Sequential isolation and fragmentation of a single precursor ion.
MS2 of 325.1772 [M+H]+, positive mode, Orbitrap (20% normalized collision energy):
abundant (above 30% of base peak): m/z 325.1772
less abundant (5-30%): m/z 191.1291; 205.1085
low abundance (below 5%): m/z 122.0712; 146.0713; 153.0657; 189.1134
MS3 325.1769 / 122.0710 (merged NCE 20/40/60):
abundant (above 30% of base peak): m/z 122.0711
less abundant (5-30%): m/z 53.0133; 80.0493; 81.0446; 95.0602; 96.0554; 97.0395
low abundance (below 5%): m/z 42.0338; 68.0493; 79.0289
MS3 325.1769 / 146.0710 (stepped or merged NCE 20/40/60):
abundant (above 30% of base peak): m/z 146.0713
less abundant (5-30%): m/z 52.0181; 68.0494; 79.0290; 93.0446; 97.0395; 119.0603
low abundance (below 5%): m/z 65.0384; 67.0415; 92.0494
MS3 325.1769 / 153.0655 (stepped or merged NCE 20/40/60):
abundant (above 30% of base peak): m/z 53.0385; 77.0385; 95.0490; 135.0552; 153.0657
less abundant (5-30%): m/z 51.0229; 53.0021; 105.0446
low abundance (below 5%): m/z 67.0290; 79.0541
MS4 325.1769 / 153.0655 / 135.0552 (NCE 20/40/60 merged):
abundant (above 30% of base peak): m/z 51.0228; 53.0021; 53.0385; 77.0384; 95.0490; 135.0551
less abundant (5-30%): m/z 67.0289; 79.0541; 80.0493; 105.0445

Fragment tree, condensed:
C17H21N6O+, minus C11H13N3O gives C6H8N3+
C17H21N6O+, minus C9H13N3O gives C8H8N3+
What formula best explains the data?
C17H20N6O
Which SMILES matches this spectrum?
O=C(c1cc(C2CC2)[nH]n1)N1CC2CN(c3ncccn3)CC2C1
